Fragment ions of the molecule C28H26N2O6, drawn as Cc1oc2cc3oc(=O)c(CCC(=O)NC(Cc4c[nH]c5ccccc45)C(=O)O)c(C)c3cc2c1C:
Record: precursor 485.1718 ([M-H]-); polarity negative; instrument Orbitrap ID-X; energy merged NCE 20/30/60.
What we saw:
big peaks [above 30% of base peak] | 74.0240 [C2H4NO2-],116.0496 [C8H6N-],124.0393 [C6H6NO2-],203.0810 [C11H11N2O2-]
mid-size peaks [5-30%] | 110.0238 [C5H4NO2-],142.0650 [C10H8N-],253.0963,485.1691 [C28H25N2O6-]
